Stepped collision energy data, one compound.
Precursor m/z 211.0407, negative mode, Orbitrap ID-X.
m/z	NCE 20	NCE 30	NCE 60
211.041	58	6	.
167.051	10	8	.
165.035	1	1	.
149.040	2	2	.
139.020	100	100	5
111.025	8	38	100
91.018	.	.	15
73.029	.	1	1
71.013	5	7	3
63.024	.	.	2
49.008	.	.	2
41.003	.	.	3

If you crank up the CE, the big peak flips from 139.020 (C7H4FO2-) to 111.025 (C6H4FO-).
1. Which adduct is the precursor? [M-H]-
2. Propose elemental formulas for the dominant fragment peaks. 139.020 C7H4FO2-; 111.025 C6H4FO-; 91.018 C6H3O-
3. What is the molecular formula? C10H9FO4
4. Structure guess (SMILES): O=C(O)C1CC(O)c2cc(F)ccc2O1
